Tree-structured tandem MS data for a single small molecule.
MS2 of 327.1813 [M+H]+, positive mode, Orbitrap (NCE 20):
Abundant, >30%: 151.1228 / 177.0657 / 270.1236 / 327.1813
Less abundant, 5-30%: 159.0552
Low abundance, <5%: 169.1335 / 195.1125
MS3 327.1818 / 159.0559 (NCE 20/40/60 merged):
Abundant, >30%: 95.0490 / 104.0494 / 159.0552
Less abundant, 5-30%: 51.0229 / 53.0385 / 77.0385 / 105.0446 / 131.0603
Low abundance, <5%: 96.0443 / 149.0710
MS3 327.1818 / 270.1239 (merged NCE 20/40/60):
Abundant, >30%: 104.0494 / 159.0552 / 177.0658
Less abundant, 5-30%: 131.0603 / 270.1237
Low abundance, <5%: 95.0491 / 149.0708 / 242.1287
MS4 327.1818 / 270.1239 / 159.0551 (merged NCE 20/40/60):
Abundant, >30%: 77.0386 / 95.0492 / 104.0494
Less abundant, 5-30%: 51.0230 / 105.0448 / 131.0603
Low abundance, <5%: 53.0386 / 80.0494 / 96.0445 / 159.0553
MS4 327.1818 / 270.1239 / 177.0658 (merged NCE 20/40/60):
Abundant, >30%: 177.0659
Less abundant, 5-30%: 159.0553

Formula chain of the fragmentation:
C18H23N4O2+, minus C9H16N2O gives C9H7N2O+
C18H23N4O2+, minus C3H7N gives C15H16N3O2+, minus C6H9NO gives C9H7N2O+
Formula	C18H22N4O2
Smiles	Cc1cc(C(=O)N2CCCC(C(=O)NC3CC3)C2)c2[nH]ncc2c1
